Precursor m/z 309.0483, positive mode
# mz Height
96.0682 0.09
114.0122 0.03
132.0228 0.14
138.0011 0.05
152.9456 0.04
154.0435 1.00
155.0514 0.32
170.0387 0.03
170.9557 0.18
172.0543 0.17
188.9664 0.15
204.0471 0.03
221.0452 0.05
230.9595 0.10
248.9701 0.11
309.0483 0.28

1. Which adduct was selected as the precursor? [M+H]+
2. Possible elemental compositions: C8H15ClF2N2O4S (+0.4 ppm), C11H12Cl2F2N4 (+1.0 ppm), C13H18Cl2O2S (+1.8 ppm), C12H12N4O2S2 (+2.8 ppm), C11H14ClFN2O3S (+4.1 ppm); 45 CHNOPSFCl formulas within 5 ppm
3. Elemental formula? C12H12N4O2S2
4. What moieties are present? nitro; thioether; benzene ring
5. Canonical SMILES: C(=C)Cn1c(CSc2ccccc2[N+](=O)[O-])n[nH]c1=S
6. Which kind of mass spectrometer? Orbitrap ID-X
7. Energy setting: 20% (normalized)
